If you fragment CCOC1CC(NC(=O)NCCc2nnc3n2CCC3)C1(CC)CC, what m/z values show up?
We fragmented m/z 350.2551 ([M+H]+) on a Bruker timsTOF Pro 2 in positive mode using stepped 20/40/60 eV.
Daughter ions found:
+++ [> 30 %]: 179.0936 | ++ [5–30 %]: 123.0799, 124.0875, 136.0878, 153.1143, 350.2555 | + [≤ 5 %]: 108.0566
